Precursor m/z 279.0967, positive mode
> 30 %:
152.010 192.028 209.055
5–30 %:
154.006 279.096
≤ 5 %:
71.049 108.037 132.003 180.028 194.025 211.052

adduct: [M+H]+
formula: C14H15FN2OS
name: N-{[4-(2-fluorophenyl)-1,3-thiazol-2-yl]methyl}butanamide
smiles: CCCC(=O)NCc1nc(-c2ccccc2F)cs1
instrument: Bruker timsTOF Pro 2
collision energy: 20/40/60 eV combined
ccs: 160.1
